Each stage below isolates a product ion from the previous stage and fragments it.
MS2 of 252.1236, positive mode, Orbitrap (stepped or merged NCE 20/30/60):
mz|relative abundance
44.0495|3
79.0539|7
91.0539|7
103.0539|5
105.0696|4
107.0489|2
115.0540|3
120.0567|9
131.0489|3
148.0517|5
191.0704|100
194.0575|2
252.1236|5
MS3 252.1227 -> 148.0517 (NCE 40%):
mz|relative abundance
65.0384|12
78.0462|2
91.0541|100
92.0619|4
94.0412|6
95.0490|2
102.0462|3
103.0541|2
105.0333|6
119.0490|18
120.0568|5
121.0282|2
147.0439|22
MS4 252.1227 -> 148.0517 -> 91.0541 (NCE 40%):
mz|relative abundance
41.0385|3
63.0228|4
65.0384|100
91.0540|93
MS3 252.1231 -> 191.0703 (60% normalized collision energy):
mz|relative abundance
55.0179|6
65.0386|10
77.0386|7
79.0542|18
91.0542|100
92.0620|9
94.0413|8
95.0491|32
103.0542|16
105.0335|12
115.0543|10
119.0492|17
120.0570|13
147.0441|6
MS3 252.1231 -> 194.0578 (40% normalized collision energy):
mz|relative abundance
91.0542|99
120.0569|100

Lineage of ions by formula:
C13H18NO4+ -(C4H10NO2)-> C9H8O2+ -(C2HO2)-> C7H7+
C13H18NO4+ -(C2H7NO)-> C11H11O3+
C13H18NO4+ -(C3H8N)-> C10H10O4+
Adduct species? [M+H]+. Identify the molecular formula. C13H17NO4. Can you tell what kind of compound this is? Benzene and substituted derivatives / Benzoic acids and derivatives. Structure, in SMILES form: C=CCc1cc(OC)c(O)c(C(=O)NCCO)c1. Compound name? Alibendol.
